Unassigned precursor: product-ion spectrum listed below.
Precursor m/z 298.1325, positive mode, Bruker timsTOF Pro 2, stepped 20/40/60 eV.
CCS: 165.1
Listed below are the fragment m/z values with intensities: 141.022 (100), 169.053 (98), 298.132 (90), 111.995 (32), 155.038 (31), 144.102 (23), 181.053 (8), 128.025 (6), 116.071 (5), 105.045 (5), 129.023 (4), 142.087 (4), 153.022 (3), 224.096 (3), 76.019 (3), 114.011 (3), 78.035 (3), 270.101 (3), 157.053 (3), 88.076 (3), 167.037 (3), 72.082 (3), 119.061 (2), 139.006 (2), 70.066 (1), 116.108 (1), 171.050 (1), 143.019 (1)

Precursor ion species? [M+H]+
Neutral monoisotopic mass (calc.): 297.1244
Elemental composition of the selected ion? C14H21ClN3O2+
What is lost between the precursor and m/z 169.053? C6H11NO2
Formula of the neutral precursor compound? C14H20ClN3O2
What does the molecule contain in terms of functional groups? ester, tertiary amine, aniline nitrogen, pyridine, aryl chloride
Which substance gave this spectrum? ethyl 2-[4-(3-chloropyridin-2-yl)-1,4-diazepan-1-yl]acetate
Proposed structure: c1ccc(Cl)c(N2CCCN(CC(=O)OCC)CC2)n1
